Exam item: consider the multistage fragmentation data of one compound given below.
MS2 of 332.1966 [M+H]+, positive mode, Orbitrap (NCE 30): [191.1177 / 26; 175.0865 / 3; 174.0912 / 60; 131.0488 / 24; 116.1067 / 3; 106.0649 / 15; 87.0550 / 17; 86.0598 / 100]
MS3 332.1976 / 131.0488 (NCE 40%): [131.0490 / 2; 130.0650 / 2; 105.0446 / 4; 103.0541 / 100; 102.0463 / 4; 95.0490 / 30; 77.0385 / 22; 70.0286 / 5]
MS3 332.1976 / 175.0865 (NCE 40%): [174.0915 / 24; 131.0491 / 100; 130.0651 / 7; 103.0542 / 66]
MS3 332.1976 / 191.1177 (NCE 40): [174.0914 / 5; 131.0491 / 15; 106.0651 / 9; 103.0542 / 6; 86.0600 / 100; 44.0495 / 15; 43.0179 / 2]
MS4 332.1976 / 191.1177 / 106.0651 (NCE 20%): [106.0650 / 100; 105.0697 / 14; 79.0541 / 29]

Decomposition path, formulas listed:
C18H26N3O3+, minus C9H19N3O2 gives C9H7O+
C18H26N3O3+, minus C8H15NO2 gives C10H11N2O+
C18H26N3O3+, minus C7H11NO2 gives C11H15N2O+, minus C4H7NO gives C7H8N+
{"formula": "C18H25N3O3", "smiles": "O=C1CC(c2ccccc2)N(C(=O)NC2CCC(O)CC2)CCN1"}
